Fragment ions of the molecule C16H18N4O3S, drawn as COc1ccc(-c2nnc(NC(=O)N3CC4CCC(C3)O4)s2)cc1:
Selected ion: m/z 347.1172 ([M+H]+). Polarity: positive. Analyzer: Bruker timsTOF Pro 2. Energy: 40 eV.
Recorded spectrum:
234.034  1000 C10H8N3O2S+
134.061  63
140.071  52 C7H10NO2+
147.056  28
133.053  24
166.032  24
114.092  21 C6H12NO+
82.030  20 C4H4NO+
